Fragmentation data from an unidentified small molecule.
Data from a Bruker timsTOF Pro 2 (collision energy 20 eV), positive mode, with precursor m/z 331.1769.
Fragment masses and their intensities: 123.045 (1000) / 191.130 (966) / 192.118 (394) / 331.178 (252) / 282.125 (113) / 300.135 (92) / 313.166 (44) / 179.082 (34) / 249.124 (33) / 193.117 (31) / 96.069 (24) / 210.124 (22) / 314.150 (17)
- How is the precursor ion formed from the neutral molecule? [M+H]+
- Formula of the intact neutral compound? C17H22N4O3
- Connectivity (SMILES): CCc1occc1C(=O)NC1CCC(=O)N(C)C1c1ccnn1C
